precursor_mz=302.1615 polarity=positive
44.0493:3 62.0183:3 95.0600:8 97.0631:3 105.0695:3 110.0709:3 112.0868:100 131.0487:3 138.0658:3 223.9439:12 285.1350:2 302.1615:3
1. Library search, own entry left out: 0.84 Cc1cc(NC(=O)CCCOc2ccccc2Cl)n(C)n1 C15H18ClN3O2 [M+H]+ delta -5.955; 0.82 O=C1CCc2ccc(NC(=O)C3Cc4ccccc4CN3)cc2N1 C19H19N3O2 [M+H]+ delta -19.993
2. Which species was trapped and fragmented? [M+H]+
3. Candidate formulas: C15H19N5O2 (+1.2 ppm), C9H25Cl2N7 (-2.1 ppm), C12H23ClF3N3 (+3.2 ppm), C10H20ClN9 (+4.0 ppm), C13H24N3O3P (-4.3 ppm); 11 CHNOPSFCl formulas within 5 ppm
4. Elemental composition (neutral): C15H19N5O2
5. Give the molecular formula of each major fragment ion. 138.0658 C6H8N3O+, 112.0868 C5H10N3+, 110.0709 C5H8N3+, 105.0695 C8H9+, 95.0600 C5H7N2+
6. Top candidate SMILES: Cc1cn(C)nc1NC(=O)NCCc1cccc(C(N)=O)c1
7. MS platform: Orbitrap ID-X
8. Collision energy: NCE 15/20/60 merged
